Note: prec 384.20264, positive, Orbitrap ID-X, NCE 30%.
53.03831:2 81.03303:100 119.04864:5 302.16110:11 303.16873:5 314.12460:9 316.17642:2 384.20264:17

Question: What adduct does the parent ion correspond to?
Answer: [M+H]+
Question: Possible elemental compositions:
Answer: C17H29ClF3N3O (+0.6 ppm), C20H25N5O3 (-1.0 ppm), C14H26N9O2P (+1.7 ppm), C19H29NO7 (+2.5 ppm), C15H28F3N5OS (-3.4 ppm); 26 CHNOPSFCl formulas within 5 ppm
Question: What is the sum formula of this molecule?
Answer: C20H25N5O3
Question: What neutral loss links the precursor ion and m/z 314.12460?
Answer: C5H10
Question: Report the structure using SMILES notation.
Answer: Cc1c(C)n2c3c(=O)n(CCC(C)C)c(=O)n(C)c3nc2n1Cc1ccco1
